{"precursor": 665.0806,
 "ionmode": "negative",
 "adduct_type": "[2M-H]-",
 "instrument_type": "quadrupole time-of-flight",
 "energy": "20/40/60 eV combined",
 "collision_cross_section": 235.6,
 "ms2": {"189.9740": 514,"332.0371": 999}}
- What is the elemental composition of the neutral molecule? C13H16ClNO5S
- State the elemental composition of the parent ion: C26H31Cl2N2O10S2-
- SMILES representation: O=C(O)C1(CNS(=O)(=O)c2cccc(Cl)c2)CCOCC1
- Name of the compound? 4-[(3-chlorobenzenesulfonamido)methyl]oxane-4-carboxylic acid
